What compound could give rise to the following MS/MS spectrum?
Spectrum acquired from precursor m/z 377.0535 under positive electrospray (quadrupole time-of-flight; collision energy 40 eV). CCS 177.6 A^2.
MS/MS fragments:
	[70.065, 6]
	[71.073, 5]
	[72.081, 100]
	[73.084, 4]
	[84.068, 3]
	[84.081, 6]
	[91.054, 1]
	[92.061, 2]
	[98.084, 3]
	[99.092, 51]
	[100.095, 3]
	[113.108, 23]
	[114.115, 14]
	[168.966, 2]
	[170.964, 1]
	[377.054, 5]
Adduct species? [M+H]+
What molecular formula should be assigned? C14H21BrN2O3S
Proposed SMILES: CCN1CCN(S(=O)(=O)c2cc(Br)c(C)cc2OC)CC1
